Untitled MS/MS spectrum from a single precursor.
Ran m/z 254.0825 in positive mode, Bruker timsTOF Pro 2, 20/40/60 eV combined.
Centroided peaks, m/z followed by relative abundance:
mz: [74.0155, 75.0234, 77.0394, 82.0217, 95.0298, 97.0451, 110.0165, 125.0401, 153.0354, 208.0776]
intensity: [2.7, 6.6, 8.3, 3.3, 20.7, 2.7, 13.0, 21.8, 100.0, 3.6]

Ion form [M+H]+; neutral M computed as 254.0825 - 1.0073 = 253.0752.
There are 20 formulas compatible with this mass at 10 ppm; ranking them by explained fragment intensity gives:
C12H12FNO4 +0.7 ppm, 100%
C6H13FN5O3P +4.8 ppm, 96%
C10H14F3NOS +1.6 ppm, 93%
C15H11NO3 +5.3 ppm, 85%
C8H11N7OS +2.5 ppm, 83%
Result: C12H12FNO4 explains the most MS/MS signal at +0.7 ppm, RDBE 7.
The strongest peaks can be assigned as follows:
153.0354 C8H6FO2+, loss of C4H7NO2
125.0401 C7H6FO+, loss of C5H7NO3
110.0165 C6H3FO+, loss of C6H10NO3
95.0298 C6H4F+, loss of C6H9NO4
75.0234 C6H3+, loss of C6H10FNO4
Our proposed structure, COc1cc(C(=O)NC2(C(=O)O)CC2)ccc1F, matches the formula C12H12FNO4.
